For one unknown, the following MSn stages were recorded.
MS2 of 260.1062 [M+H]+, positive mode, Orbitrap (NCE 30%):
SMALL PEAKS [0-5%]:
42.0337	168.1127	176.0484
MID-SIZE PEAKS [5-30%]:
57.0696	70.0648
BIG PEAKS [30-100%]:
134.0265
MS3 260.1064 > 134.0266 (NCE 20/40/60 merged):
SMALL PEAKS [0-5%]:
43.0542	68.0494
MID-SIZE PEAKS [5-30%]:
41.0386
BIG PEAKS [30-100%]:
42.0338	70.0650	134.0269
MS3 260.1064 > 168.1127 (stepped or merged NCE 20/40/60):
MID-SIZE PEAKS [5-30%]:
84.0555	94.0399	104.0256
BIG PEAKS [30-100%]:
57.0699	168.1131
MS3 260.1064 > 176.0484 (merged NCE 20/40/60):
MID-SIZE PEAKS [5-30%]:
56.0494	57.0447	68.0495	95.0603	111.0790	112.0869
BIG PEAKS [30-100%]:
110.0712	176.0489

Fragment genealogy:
C10H18N3O3S+ -(C6H10N2O)-> C4H8NO2S+
C10H18N3O3S+ -(C2H4O2S)-> C8H14N3O+
C10H18N3O3S+ -(C5H8O)-> C5H10N3O2S+
formula: C10H17N3O3S
smiles: CC(C)(C)c1nc(CN2CCCS2(=O)=O)no1
